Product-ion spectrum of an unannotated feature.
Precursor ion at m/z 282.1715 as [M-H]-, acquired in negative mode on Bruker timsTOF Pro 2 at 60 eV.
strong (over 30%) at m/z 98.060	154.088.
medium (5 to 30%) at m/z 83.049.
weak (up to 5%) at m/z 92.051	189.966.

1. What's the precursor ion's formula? C15H24NO4-
2. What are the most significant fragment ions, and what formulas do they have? 154.088 C8H12NO2-, 98.060 C5H8NO-, 92.051 C6H6N-, 83.049 C5H7O-
3. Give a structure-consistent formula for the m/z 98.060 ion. C5H8NO-
4. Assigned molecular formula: C15H25NO4
5. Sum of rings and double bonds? 4
6. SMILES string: CCC(CC)(CNC(=O)C12CCCC1OCC2)C(=O)O
7. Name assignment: rac-2-({[(3aR,6aS)-hexahydro-2H-cyclopenta[b]furan-3a-yl]formamido}methyl)-2-ethylbutanoic acid
